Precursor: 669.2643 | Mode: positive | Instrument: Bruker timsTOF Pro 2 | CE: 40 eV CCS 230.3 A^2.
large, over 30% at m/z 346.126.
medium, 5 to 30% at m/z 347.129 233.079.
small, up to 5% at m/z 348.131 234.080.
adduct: [2M+Na]+
formula: C16H21NO6
smiles: O(C)c1ccc(CCC(=O)N2CCOCC2C(=O)O)cc1OC
